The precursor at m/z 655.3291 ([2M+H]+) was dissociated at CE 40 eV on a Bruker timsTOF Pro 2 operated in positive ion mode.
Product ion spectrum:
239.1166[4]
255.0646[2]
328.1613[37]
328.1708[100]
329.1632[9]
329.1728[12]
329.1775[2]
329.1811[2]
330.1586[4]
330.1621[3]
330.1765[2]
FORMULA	C15H25N3O3S
